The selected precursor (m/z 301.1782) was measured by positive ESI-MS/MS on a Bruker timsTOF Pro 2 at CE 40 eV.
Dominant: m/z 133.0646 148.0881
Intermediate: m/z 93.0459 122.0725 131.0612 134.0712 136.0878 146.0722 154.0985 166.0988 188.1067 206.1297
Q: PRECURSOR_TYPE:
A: [M+H]+
Q: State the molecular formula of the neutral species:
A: C15H20N6O
Q: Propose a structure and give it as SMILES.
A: COCc1nc(C)cc(N2CCCC2c2ccc(N)nn2)n1
